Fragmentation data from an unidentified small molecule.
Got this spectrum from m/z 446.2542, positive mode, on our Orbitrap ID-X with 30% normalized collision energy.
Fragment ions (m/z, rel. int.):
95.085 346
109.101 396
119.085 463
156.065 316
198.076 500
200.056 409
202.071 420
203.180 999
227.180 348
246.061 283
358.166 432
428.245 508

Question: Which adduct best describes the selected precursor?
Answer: [M+H]+
Question: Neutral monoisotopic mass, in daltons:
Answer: 445.2464
Question: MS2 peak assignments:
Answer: 428.245 C25H34NO5+, 358.166 C20H24NO5+, 203.180 C15H23+, 202.071 C8H12NO5+, 200.056 C8H10NO5+, 198.076 C9H12NO4+, 119.085 C9H11+, 109.101 C8H13+
Question: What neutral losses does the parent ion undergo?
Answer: H2O (water) to 428.245
Question: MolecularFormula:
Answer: C25H35NO6
Question: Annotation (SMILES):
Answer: CC=C(C)C1C=CC2CC(C)CC(C)C2C1C(O)=C1C(=O)NC(CC(C)(O)C(=O)O)C1=O
Question: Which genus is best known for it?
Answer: Chaetomium
